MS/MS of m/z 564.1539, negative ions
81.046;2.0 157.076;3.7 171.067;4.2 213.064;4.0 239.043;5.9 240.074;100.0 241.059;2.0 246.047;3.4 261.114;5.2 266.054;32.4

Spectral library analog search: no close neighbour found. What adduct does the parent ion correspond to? [M+Cl]-. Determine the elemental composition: C28H22F3N7O. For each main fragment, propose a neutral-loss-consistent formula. 261.114 C16H13N4-; 240.074 C11H9F3N3-; 213.064 C10H8F3N2-; 171.067 C9H7N4-; 157.076 C10H9N2-. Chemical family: Benzene and substituted derivatives / Anilides. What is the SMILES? Cc1cn(-c2cc(NC(=O)c3ccc(C)c(Nc4nccc(-c5cccnc5)n4)c3)cc(C(F)(F)F)c2)cn1. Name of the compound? Nilotinib. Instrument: Orbitrap ID-X. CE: NCE 60.
